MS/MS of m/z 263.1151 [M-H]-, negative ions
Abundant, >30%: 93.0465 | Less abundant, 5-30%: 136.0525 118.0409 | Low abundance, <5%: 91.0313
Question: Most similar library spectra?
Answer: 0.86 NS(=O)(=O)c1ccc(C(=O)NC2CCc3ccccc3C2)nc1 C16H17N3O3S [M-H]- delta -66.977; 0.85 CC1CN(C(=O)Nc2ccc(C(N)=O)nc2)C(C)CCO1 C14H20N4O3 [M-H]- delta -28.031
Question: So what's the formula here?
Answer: C12H16N4O3
Question: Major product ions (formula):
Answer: 136.0525 C6H6N3O-, 118.0409 C6H4N3-, 93.0465 C5H5N2-
Question: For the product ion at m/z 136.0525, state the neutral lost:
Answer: C6H9NO2
Question: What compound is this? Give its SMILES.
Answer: CC1(NC(=O)Nc2ccc(C(N)=O)nc2)CCOC1
Question: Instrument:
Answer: Bruker timsTOF Pro 2
Question: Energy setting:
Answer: 60 eV
Question: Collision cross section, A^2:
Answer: 164.5
